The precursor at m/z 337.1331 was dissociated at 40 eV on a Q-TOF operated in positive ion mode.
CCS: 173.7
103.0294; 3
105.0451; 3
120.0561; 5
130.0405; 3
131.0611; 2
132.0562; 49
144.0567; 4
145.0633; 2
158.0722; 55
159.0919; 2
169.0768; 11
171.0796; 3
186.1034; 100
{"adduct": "[M+H]+", "formula": "C15H20N4O3S", "smiles": "N#Cc1cccnc1N1CCCC(S(=O)(=O)N2CCOCC2)C1"}
